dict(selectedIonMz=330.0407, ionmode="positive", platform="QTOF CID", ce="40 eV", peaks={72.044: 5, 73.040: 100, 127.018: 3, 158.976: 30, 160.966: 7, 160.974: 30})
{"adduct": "[M+H-NH3]+", "fragments": "158.976 C7H5Cl2+, 73.040 C2H5N2O+, 72.044 C3H6NO+", "formula": "C13H16Cl2N4O3", "name": "2-({[1-(2,4-dichlorophenyl)propan-2-yl]carbamoyl}amino)propanediamide", "smiles": "CC(Cc1ccc(Cl)cc1Cl)NC(=O)NC(C(N)=O)C(N)=O"}
